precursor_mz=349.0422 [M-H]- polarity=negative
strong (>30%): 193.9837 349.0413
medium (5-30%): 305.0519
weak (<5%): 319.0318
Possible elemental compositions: C16H15ClN2O3S (+0.8 ppm), C15H7FN8S (-1.0 ppm), C8H11ClF4N6O3 (-6.4 ppm), C10H20Cl2N2O5S (+7.1 ppm); 133 CHNOPSFCl formulas within 10 ppm. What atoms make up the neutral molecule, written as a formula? C16H15ClN2O3S. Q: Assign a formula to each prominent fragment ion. 305.0519 C15H14ClN2OS-; 193.9837 C9H5ClNS-. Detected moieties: carboxylic acid, amide, benzene ring, pyrrolidine, thiazole, aryl chloride. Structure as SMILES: CC1(C(=O)O)CCN(C(=O)c2cnc(-c3ccccc3Cl)s2)C1. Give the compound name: 1-[2-(2-chlorophenyl)-1,3-thiazole-5-carbonyl]-3-methylpyrrolidine-3-carboxylic acid. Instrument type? Bruker timsTOF Pro 2. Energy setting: 20 eV. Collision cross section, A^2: 199.7.
